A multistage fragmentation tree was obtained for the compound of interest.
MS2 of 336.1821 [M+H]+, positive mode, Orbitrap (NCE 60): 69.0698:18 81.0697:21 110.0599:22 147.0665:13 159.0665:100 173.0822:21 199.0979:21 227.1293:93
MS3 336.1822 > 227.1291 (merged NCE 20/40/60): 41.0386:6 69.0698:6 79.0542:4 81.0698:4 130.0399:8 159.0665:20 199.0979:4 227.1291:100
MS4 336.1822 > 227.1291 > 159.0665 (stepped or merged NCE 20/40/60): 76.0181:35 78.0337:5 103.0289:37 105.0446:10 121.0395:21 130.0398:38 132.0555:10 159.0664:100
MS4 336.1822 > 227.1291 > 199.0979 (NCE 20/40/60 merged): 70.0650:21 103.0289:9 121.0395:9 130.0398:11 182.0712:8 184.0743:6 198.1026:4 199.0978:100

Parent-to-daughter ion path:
C19H22N5O+ -(C6H7NO)-> C13H15N4+ -(C5H8)-> C8H7N4+
C19H22N5O+ -(C6H7NO)-> C13H15N4+ -(C2H4)-> C11H11N4+
1. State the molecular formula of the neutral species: C19H21N5O
2. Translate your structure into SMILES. Cc1cnccc1OCC1CCN(c2ncnc3cnccc23)CC1
